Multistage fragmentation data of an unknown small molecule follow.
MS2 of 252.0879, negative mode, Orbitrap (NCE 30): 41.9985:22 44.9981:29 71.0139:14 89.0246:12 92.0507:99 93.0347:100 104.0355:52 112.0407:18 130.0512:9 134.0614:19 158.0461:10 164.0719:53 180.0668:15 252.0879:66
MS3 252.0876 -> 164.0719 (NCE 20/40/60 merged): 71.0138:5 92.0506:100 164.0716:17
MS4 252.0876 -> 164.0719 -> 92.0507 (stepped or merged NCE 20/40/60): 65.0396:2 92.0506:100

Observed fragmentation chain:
C12H14NO5- -(C3H4O3)-> C9H10NO2-
- What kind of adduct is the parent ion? [M-H]-
- So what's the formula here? C12H15NO5
- Give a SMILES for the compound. CC(Oc1ccccc1)C(=O)NCC(O)C(=O)O
